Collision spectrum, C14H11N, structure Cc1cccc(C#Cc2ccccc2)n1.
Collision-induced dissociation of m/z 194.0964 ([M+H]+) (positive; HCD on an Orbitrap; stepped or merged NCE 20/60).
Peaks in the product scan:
> 30 %: m/z 65.0385 194.0966
5–30 %: m/z 92.0494 152.0622 193.0890
≤ 5 %: m/z 165.0701 192.0812
